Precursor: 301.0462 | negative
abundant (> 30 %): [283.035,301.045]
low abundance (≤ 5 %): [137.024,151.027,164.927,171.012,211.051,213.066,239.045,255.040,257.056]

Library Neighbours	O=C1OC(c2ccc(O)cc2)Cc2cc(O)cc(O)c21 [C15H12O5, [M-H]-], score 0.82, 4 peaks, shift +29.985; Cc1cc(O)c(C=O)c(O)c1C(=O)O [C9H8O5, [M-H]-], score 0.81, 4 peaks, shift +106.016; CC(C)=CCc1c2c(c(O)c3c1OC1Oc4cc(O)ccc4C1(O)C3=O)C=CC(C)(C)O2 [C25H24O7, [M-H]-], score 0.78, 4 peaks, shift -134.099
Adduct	[M-H]-
Neutral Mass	302.0539
Formula	C14H10N2O6
Fragments	283.035 C14H7N2O5-; 213.066 C12H9N2O2-
Class	Azobenzenes
Smiles	O=C(O)c1cc(N=Nc2ccc(O)c(C(=O)O)c2)ccc1O
Name	Olsalazine
Instrument	Orbitrap ID-X
Collision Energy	NCE 20%
